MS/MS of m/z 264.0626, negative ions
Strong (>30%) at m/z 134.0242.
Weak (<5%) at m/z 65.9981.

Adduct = [M-H]-
Formula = C11H11N3O5
Fragments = 134.0242 C7H4NO2-
Groups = amide; alcohol; furan
Smiles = NC(=O)C(O)CNC(=O)c1cc(-c2ccco2)on1
Instrument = Orbitrap ID-X
Collision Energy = NCE 15
